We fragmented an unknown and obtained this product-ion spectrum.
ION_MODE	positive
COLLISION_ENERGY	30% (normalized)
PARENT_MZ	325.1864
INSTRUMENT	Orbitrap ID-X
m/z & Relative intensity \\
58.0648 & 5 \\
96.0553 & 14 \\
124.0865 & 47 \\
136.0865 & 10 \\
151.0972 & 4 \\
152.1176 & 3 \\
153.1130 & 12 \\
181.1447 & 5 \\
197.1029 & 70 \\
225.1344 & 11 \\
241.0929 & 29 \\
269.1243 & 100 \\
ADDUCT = [M+H]+
FORMULA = C15H24N4O4
GROUPS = aniline nitrogen, carbamate, pyrazole
SMILES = CCOC(=O)n1nc(N)c2c1C(C)(C)N(C(=O)OC(C)(C)C)C2
